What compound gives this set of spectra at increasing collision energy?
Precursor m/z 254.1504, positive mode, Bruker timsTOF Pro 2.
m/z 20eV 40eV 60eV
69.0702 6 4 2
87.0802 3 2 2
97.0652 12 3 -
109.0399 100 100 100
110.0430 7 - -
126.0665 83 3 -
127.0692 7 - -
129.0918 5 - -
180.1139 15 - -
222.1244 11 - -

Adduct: [M+H]+
Fragments: 222.1244 C11H16N3O2+, 180.1139 C9H14N3O+, 126.0665 C5H8N3O+, 109.0399 C5H5N2O+, 97.0652 C6H9O+
Formula: C12H19N3O3
Name: methyl 3-methyl-3-[(3-methyl-1H-pyrazol-5-yl)formamido]pentanoate
Smiles: CCC(C)(CC(=O)OC)NC(=O)c1cc(C)n[nH]1
